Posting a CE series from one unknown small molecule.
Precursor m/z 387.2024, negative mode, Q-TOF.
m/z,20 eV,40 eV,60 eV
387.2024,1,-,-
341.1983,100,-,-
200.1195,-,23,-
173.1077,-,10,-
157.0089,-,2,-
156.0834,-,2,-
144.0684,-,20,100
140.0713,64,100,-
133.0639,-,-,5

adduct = [M+HCOO]-
fragments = 341.1983 C19H25N4O2-; 200.1195 C12H14N3-; 140.0713 C7H10NO2-
formula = C19H26N4O2
smiles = CCc1c(NC(=O)NC2CCCCC2O)cnn1-c1ccccc1C
